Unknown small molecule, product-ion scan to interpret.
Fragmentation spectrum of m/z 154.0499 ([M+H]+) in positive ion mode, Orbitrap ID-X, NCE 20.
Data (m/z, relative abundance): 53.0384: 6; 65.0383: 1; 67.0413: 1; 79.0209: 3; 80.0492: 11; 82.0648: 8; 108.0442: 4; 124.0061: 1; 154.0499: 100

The [M+H]+ assignment implies a neutral mass of 154.0499 - 1.0073 = 153.0426 Da.
Exam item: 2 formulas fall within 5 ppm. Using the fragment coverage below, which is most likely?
C7H7NO3 +0.2 ppm, 88%
C5H9F2NS +1.6 ppm, 44%
The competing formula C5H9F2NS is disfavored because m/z 108.0442, explained by C7H7NO3 as C6H6NO+, is not a subformula ion of it.
Fragments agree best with C7H7NO3, which has 5 rings plus double bonds and a +0.2 ppm error.
Product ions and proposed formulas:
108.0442 C6H6NO+, loss of formic acid (or H2O + CO) (CH2O2)
82.0648 C5H8N+, loss of C2O3
80.0492 C5H6N+, loss of C2H2O3
Fragment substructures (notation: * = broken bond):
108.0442 *c1ncc(C2CC2)o1
Final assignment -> 5-Cyclopropyloxazole-2-carboxylic acid, C7H7NO3, O=C(O)c1ncc(C2CC2)o1
